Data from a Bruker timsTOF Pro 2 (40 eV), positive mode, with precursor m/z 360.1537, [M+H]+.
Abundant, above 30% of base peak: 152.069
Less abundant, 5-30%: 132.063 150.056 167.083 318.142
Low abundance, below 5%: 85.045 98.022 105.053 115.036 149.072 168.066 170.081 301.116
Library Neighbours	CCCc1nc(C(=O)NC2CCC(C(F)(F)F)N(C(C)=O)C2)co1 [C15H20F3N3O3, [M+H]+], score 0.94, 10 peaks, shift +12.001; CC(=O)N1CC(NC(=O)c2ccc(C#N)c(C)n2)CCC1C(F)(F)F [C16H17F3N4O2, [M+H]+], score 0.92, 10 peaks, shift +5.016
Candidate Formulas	C16H20F3N3O3 (+2.1 ppm), C13H25Cl2F2N5 (+2.6 ppm), C10H25N5O7S (-2.9 ppm), C19H17N7O (-8.4 ppm); 72 CHNOPSFCl formulas within 10 ppm
Formula	C16H20F3N3O3
Fragments	318.142 C14H19F3N3O2+, 152.069 C6H9F3N+, 132.063 C6H8F2N+
Smiles	CC(=O)N1CC(NC(=O)c2coc(CC3CC3)n2)CCC1C(F)(F)F
Name	N-[1-acetyl-6-(trifluoromethyl)piperidin-3-yl]-2-(cyclopropylmethyl)-1,3-oxazole-4-carboxamide
